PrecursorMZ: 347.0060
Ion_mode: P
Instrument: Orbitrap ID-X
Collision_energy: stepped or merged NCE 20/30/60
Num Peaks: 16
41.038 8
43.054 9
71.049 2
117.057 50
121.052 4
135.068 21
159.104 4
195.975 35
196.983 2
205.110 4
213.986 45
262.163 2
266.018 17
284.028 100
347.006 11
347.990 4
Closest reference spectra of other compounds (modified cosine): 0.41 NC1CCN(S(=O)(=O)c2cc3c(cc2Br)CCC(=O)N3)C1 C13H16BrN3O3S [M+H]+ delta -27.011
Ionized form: [M+H]+
Molecular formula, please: C12H15BrN2O3S
Note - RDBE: 6
Top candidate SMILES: CC(C)C(=O)N1CCc2cc(Br)c(S(N)(=O)=O)cc21
